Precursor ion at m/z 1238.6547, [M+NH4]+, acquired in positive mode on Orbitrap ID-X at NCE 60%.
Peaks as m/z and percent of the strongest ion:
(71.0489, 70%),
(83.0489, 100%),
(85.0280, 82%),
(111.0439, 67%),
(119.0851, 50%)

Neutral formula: C59H96O26
Does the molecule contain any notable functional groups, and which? ester; alcohol; glycoside
Candidate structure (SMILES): CC1OC(OC2C(O)COC(OC3C(C)OC(OC4C(OC(=O)C56CCC(C)(C)CC5C5=CCC7C8(C)CC(O)C(OC9OC(C)C(O)C(O)C9O)C(C)(CO)C8CCC7(C)C5(C)CC6O)OC(C)C(O)C4O)C(O)C3O)C2O)C(O)C(O)C1O
Taxa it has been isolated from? Bellis perennis, Aster bellidiastrum
